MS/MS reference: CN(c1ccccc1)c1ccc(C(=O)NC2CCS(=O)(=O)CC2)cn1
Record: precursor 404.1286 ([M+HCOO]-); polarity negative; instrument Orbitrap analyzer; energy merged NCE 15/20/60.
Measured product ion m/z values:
358.123 : 999 C18H20N3O3S-, 183.092 : 60 C12H11N2-, 117.996 : 38 C3H4NO2S-, 106.066 : 137 C7H8N-, 94.029 : 46, 63.962 : 243 O2S-, 44.998 : 68, 41.998 : 89 CNO-
